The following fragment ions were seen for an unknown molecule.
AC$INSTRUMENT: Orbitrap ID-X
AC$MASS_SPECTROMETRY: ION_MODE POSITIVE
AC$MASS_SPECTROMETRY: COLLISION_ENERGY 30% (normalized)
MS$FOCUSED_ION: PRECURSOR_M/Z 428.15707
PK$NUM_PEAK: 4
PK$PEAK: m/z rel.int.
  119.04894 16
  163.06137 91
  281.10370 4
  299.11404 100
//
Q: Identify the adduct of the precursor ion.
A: [M+H]+
Q: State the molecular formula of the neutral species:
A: C20H21N5O6
Q: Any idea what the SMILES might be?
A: NC1=NC(=O)C2C(CCc3ccc(C(=O)NC(CCC(=O)O)C(=O)O)cc3)=CN=C2N1
Q: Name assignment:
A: Pemetrexed (disodium hemipenta
